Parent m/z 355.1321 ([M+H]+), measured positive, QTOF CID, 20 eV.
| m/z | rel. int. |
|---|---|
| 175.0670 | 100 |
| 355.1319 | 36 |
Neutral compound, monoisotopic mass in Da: 354.1241. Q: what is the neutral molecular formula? C17H15FN6O2. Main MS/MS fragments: 175.0670 C10H8FN2+. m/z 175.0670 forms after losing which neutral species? C7H8N4O2. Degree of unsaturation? 13. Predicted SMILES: Cn1c(=O)c2c(ncn2Cc2ccn(-c3cccc(F)c3)n2)n(C)c1=O.
